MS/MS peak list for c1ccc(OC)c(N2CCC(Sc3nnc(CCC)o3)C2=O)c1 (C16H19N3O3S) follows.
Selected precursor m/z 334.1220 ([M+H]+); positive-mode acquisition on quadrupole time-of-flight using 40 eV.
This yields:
222.0589 / 19% <C11H12NO2S+>, 162.0917 / 7% <C10H12NO+>, 160.0762 / 10% <C10H10NO+>, 146.0604 / 5% <C9H8NO+>, 136.0761 / 100% <C8H10NO+>, 134.0604 / 8% <C8H8NO+>, 121.0526 / 13% <C7H7NO+>, 120.0449 / 5% <C7H6NO+>
Ion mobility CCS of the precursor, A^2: 178.8
